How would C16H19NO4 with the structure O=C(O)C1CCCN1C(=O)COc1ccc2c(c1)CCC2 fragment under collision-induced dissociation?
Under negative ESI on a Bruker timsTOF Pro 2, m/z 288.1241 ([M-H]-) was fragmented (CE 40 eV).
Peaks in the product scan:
m/z;Abundance;annotation
114.0567;0.12;C5H8NO2-
130.0425;0.02;C9H6O-
131.0505;0.15;C9H7O-
133.0661;1.00;C9H9O-
173.0603;0.05;C11H9O2-
